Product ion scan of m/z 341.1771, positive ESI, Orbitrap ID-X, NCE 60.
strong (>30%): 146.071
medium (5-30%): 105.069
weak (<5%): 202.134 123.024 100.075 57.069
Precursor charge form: [M+H]+. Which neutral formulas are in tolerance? C15H26F2O6 (+0.2 ppm), C19H21FN4O (-0.3 ppm), C11H23ClF2N8 (-1.2 ppm), C21H25ClN2 (-2.4 ppm); 23 CHNOPSFCl formulas within 5 ppm. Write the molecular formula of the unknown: C19H21FN4O. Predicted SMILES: O=C(NCCc1nc2cccnc2n1CC(C)C)c1ccccc1F. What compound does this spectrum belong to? 2-FLUORO-N-{2-[3-(2-METHYLPROPYL)-3H-IMIDAZO[4,5-B]PYRIDIN-2-YL]ETHYL}BENZAMIDE.
